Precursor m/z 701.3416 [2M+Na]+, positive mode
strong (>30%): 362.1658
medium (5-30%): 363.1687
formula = C17H23F2N3O2
instrument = Bruker timsTOF Pro 2
collision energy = 40 eV
ccs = 249.7
